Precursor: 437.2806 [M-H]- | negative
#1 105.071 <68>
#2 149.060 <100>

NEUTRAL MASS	438.2882
CANDIDATE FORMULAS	C27H38N2O3 (-0.8 ppm), C27H41ClF2 (+3.2 ppm), C25H37F3N2O (+4.7 ppm); 25 CHNOPSFCl formulas within 5 ppm
FORMULA	C27H38N2O3
FRAGMENTS	149.060 C9H9O2-; 105.071 C8H9-
SMILES	CCCC(N(NC(=O)c1cccc(OC)c1CC)C(=O)c1cc(C)cc(C)c1)C(C)(C)C
NAME	Veledimex
INSTRUMENT	Orbitrap ID-X
COLLISION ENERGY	60% (normalized)
